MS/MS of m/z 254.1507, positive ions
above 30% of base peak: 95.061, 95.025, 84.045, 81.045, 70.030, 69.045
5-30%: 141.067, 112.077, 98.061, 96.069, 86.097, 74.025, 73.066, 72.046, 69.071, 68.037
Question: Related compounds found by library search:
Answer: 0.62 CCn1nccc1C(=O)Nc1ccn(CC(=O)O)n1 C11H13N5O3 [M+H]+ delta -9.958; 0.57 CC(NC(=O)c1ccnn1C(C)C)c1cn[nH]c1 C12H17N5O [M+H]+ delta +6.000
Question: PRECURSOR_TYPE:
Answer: [M+H]+
Question: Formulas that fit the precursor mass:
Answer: C12H19N3O3 (+3.1 ppm), C10H24NO4P (-3.4 ppm), C10H21F2N3S (+3.9 ppm), C11H24ClNO3 (-4.1 ppm); 8 CHNOPSFCl formulas within 10 ppm
Question: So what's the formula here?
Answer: C12H19N3O3
Question: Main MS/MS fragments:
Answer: 84.045 C4H6NO+, 81.045 C4H5N2+, 69.045 C3H5N2+
Question: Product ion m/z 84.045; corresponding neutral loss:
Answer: C8H14N2O2
Question: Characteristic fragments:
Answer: 86.097 = leucine/isoleucine immonium
Question: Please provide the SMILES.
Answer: CCC(C)C(NC(=O)CCn1ccnc1)C(=O)O
Question: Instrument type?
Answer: Bruker timsTOF Pro 2
Question: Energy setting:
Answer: 60 eV
Question: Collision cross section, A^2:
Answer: 159.9
